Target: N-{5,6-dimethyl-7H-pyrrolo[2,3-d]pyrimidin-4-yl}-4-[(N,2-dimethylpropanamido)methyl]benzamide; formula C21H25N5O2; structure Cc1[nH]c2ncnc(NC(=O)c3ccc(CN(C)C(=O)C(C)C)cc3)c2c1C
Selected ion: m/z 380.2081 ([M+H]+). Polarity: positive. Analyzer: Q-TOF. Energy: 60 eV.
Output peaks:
89.039	33
91.055	30
105.034	81
105.058	36
119.057	26
119.074	18
120.081	53
133.053	40
146.072	36
147.068	17
148.076	100
218.119	34
